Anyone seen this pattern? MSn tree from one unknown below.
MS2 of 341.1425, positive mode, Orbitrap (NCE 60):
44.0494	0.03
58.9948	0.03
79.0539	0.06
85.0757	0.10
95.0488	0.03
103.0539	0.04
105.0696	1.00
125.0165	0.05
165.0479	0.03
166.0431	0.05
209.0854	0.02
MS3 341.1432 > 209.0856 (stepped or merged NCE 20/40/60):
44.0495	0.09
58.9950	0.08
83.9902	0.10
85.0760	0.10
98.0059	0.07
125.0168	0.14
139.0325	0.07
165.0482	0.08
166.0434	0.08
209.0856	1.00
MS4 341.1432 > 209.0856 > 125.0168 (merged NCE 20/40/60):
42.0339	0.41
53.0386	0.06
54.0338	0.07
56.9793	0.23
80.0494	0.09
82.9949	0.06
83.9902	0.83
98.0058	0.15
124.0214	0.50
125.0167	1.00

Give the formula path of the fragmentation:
C18H21N4OS+ -(C9H8O)-> C9H13N4S+ -(C4H8N2)-> C5H5N2S+
Q: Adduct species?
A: [M+H]+
Q: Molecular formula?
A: C18H20N4OS
Q: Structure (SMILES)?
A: Cc1ccc(CC(=O)N2CCN(c3snc(C)c3C#N)CC2)cc1
